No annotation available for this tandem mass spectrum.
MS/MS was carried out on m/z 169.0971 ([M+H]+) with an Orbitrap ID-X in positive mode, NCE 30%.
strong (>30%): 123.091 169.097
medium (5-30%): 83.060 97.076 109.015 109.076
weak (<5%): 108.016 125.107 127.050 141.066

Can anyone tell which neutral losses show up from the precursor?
CH2O2 (formic acid (or H2O + CO)) to 123.091, C2H4O2 (acetic acid) to 109.076
Predicted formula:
C8H12N2O2
Inferred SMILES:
Cc1nn(C)c(C)c1CC(=O)O
